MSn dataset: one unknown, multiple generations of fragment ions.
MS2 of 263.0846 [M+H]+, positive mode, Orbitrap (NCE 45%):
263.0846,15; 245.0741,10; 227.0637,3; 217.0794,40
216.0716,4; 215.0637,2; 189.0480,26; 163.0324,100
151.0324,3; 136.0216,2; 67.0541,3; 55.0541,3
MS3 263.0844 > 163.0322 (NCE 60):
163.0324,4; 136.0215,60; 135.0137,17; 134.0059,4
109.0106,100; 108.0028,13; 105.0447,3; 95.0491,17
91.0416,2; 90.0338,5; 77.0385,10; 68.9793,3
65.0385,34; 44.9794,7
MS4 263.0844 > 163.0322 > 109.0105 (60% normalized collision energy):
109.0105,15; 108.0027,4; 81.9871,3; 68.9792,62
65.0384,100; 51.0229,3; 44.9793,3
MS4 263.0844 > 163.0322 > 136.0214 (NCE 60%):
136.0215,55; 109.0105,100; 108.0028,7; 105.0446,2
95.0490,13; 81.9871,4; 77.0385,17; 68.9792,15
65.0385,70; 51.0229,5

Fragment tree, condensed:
C13H15N2O2S+ -(C5H8O2)-> C8H7N2S+ -(C2H2N2)-> C6H5S+
C13H15N2O2S+ -(C5H8O2)-> C8H7N2S+ -(CHN)-> C7H6NS+
Q: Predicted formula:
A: C13H14N2O2S
Q: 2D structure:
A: O=C(O)C1CCN(c2nc3ccccc3s2)CC1
